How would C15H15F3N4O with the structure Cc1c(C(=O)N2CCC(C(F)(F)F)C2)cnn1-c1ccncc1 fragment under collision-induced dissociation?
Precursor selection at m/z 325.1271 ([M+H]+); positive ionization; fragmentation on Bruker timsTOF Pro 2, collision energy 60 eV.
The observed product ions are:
strong (>30%): 79.0421 121.0403 [C6H5N2O+] 131.0610 145.0398 [C8H5N2O+]
medium (5-30%): 78.0340 [C5H4N+] 93.0449 [C5H5N2+] 103.0552 104.0499 105.0455 117.0451 118.0518 119.0607 120.0448 120.0552 [C6H6N3+] 130.0658 [C6H9FNO+] 157.0642 158.0724 159.0554 [C9H7N2O+] 186.0670 [C10H8N3O+]
weak (<5%): 77.0391
Ion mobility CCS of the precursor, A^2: 178.2
